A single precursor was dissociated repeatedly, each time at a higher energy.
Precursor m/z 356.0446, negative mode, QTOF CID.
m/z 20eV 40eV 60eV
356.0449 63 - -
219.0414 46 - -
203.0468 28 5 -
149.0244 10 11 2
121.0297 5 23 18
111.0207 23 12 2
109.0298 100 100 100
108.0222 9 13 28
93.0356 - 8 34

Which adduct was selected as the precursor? [M-H]-
So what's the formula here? C17H12ClN3O4
Tentative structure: O=C(Nc1nonc1-c1ccc(Cl)cc1)C1COc2ccccc2O1
Common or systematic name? N-[4-(4-chlorophenyl)-1,2,5-oxadiazol-3-yl]-2,3-dihydro-1,4-benzodioxine-2-carboxamide
